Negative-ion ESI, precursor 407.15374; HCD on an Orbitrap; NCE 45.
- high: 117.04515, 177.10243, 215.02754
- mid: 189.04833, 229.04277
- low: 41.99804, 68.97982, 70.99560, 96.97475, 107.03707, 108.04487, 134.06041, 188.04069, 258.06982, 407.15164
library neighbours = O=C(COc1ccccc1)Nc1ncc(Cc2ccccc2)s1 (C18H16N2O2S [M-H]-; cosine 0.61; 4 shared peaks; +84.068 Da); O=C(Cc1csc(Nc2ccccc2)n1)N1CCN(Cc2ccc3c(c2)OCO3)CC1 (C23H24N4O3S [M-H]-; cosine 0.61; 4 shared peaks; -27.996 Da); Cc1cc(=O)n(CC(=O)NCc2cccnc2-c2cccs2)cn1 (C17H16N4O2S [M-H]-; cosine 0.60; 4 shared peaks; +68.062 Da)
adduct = [M-H]-
candidate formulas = C13H30ClFN4O5S (+0.2 ppm), C16H31F3O4S2 (-1.4 ppm), C13H28Cl2F2N6O2 (-2.1 ppm), C22H24N4O2S (-2.4 ppm), C14H32Cl2FN4O2P (-3.4 ppm); 76 CHNOPSFCl formulas within 5 ppm
formula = C22H24N4O2S
fragments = 229.04277 C12H9N2OS-; 215.02754 C11H7N2OS-; 189.04833 C10H9N2S-; 177.10243 C10H13N2O-; 134.06041 C8H8NO-; 108.04487 C6H6NO-; 68.97982 C3HS-
groups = amide; methoxy; aniline nitrogen; benzene ring; piperazine; thiazole
smiles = COc1ccccc1N1CCN(C(=O)Cc2csc(Nc3ccccc3)n2)CC1
